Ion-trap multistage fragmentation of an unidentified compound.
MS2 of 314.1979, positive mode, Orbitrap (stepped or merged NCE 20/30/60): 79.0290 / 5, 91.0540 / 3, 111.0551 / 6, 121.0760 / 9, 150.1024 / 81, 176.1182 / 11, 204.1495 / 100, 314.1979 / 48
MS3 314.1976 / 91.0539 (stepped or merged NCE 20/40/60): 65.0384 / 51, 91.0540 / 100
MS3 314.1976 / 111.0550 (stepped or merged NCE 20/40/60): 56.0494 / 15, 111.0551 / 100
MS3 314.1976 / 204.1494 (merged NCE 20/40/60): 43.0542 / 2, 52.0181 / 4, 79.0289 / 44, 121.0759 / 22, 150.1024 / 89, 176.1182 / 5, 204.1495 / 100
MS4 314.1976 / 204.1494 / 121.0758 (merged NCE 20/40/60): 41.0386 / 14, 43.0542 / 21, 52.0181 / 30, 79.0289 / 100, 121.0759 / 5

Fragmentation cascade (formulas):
C17H24N5O+, minus C12H17N3 gives C5H7N2O+
C17H24N5O+, minus C5H6N2O gives C12H18N3+, minus C5H9N gives C7H9N2+
Name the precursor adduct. [M+H]+. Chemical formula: C17H23N5O. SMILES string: Cc1cnc(OC2CCN(c3ccnc(C(C)C)n3)CC2)nc1.
